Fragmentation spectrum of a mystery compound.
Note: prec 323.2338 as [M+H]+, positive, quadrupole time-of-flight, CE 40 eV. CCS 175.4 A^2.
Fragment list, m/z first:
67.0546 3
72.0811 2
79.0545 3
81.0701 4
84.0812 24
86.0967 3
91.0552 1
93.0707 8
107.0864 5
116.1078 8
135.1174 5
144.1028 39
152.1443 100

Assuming [M+H]+, what neutral mass results? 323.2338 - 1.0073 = 322.2265 Da.
How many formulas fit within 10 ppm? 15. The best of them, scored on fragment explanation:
C18H30N2O3 +2.7 ppm, 100%
C16H27FN6 -5.0 ppm, 77%
C12H31N6O2P +5.9 ppm, 90%
C11H27FN8O2 +7.5 ppm, 89%
On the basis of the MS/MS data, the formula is C18H30N2O3 (+2.7 ppm; 5 rings and double bonds).
Fragment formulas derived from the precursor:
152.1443 C10H18N+, loss of C8H13NO3
144.1028 C7H14NO2+, loss of C11H17NO
135.1174 C10H15+, loss of C8H16N2O3
116.1078 C6H14NO+, loss of C12H17NO2
107.0864 C8H11+, loss of C10H20N2O3
93.0707 C7H9+, loss of C11H22N2O3
86.0967 C5H12N+, loss of C13H19NO3
84.0812 C5H10N+, loss of C13H21NO3; tetrahydropyridinium (piperidine type)
81.0701 C6H9+, loss of C12H22N2O3
Here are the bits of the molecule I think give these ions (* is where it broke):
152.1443 *N1CCCC2(CC=CCC2)C1
144.1028 *C(NC(=O)COC)C(C)C
135.1174 *CCCC1(C*)CC=CCC1
116.1078 *CC(=O)NC(*)C(C)C
Output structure COCC(=O)NC(C(=O)N1CCCC2(CC=CCC2)C1)C(C)C, formula C18H30N2O3.
